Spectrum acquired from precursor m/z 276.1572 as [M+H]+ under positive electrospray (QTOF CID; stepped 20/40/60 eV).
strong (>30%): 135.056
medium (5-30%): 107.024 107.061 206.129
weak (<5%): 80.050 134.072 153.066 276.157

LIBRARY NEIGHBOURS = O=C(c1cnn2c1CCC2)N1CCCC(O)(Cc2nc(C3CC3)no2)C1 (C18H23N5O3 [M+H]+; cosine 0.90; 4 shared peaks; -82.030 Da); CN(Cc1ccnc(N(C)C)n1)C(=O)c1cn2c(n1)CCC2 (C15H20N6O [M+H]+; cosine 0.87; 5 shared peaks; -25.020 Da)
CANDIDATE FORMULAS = C12H17N7O (+1.7 ppm), C9H18FN7O2 (-2.5 ppm), C17H19F2N (+5.0 ppm), C11H21N3O5 (+6.6 ppm), C16H21NO3 (-8.1 ppm); 13 CHNOPSFCl formulas within 10 ppm
FORMULA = C12H17N7O
NAME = N-[1-(1H-1,2,3,4-tetrazol-5-yl)butyl]-5H,6H,7H-pyrrolo[1,2-a]imidazole-2-carboxamide
SMILES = CCCC(NC(=O)c1cn2c(n1)CCC2)c1nnn[nH]1
